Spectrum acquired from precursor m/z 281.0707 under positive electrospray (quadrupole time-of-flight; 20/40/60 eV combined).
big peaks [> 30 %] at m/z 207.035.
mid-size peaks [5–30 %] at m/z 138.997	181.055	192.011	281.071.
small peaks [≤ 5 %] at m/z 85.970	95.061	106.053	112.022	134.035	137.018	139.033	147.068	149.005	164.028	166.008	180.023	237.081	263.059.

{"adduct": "[M+H]+", "neutral_mass": "280.0630", "neutral_losses": "C3H6O2 (C3H6O2 (methyl acetate or propionic acid)) to 207.035", "formula": "C11H12N4O3S", "smiles": "CC(C(=O)O)C(=O)Nc1nc(-c2cnn(C)c2)cs1", "name": "2-methyl-2-{[4-(1-methyl-1H-pyrazol-4-yl)-1,3-thiazol-2-yl]carbamoyl}acetic acid"}
